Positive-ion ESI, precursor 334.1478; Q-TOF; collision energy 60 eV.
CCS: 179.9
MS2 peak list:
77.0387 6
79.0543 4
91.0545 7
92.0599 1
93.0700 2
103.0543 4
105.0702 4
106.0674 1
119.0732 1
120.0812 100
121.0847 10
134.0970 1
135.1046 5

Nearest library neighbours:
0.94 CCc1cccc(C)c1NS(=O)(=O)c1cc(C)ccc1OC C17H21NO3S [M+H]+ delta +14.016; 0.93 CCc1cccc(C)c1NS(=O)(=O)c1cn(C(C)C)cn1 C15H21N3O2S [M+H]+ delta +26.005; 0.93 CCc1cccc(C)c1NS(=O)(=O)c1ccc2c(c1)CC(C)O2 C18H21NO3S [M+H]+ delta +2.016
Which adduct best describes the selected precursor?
[M+H]+
Neutral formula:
C18H23NO3S
MS2 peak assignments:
135.1046 C9H13N+; 120.0812 C8H10N+; 105.0702 C8H9+; 91.0545 C7H7+; 77.0387 C6H5+
Identify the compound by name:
N-(2-ethyl-6-methylphenyl)-2-methoxy-4,5-dimethylbenzene-1-sulfonamide
Top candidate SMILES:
CCc1cccc(C)c1NS(=O)(=O)c1cc(C)c(C)cc1OC
